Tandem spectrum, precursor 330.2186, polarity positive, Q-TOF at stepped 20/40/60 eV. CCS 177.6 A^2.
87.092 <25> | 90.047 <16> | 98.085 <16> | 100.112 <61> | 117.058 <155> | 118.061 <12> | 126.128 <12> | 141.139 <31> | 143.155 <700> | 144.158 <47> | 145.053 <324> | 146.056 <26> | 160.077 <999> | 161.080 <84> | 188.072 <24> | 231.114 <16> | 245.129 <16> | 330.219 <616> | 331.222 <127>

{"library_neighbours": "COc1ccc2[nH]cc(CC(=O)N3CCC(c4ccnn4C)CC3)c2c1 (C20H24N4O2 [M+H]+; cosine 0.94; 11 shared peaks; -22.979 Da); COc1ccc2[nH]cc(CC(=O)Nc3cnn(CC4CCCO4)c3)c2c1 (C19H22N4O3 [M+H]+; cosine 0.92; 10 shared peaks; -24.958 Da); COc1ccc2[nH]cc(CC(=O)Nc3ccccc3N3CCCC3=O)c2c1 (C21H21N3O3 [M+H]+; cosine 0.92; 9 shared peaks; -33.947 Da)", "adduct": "[M+H]+", "formula": "C19H27N3O2", "precursor_ion": "C19H28N3O2+", "smiles": "COc1ccc2[nH]cc(CC(=O)N3CCN(C)CC3C(C)C)c2c1"}
